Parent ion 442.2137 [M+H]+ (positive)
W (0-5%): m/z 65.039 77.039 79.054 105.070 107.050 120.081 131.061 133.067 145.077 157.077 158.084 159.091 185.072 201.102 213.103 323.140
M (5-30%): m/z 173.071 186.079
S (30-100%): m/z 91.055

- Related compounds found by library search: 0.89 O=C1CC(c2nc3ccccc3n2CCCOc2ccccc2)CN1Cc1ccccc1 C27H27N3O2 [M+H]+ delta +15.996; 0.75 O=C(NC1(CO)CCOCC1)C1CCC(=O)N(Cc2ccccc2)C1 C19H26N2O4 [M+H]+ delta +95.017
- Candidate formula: C27H27N3O3
- Write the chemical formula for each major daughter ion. 186.079 C11H10N2O+, 173.071 C10H9N2O+, 91.055 C7H7+
- Are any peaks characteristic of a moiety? 91.055 = benzyl/tropylium
- Functional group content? lactam, alcohol, benzene ring, imidazole
- Exam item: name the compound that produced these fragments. 1-benzyl-4-[1-(2-hydroxy-3-phenoxypropyl)-1H-1,3-benzodiazol-2-yl]pyrrolidin-2-one
- Canonical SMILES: O=C1CC(c2nc3ccccc3n2CC(O)COc2ccccc2)CN1Cc1ccccc1
- MS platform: Bruker timsTOF Pro 2
- CE: 60 eV
- CCS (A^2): 204.9
